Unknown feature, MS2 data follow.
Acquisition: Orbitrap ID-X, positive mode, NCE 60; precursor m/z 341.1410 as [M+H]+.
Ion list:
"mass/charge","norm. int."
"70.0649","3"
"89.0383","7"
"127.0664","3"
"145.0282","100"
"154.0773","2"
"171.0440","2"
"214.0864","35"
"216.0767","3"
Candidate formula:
C18H17FN4O2
Elucidated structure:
N1(C(=O)c2cc3ccccc3o2)CCN(c2ncnc(C)c2F)CC1
